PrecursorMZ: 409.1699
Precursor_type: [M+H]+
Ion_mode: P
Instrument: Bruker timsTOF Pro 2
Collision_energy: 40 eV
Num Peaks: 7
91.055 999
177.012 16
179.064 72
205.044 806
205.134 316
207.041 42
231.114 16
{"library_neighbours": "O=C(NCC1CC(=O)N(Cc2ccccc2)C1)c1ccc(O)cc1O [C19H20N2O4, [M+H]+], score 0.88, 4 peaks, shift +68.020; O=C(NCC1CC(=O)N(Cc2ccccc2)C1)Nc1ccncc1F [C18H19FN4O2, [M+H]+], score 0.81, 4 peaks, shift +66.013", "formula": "C22H24N4O2S", "smiles": "CCc1ccc2nc(NC(=O)NCC3CC(=O)N(Cc4ccccc4)C3)sc2c1"}
